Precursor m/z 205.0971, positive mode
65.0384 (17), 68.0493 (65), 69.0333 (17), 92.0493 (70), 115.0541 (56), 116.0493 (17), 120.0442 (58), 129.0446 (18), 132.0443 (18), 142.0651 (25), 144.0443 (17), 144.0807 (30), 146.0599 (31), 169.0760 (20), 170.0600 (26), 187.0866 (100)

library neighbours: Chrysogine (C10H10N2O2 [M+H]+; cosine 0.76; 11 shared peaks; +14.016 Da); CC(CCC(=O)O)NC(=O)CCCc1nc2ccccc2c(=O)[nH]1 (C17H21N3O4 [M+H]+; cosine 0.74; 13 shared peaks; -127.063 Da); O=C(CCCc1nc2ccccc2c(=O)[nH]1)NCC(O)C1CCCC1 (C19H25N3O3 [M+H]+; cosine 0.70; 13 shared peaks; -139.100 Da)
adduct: [M+H]+
candidate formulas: C11H12N2O2 (-0.3 ppm), C6H13ClN6 (+3.9 ppm)
formula: C11H12N2O2
precursor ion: C11H13N2O2+
neutral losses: H2O (water) to 187.0866; H4O2 (two waters) to 169.0760
class: Organoheterocyclic compounds > Diazanaphthalenes
np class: Alkaloids > Anthranilic acid alkaloids
groups: alcohol, benzene ring, pyrimidine
name: Pegamine
smiles: OCCCc1nc(O)c2ccccc2n1
main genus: Peganum
instrument: Orbitrap ID-X
collision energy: NCE 60
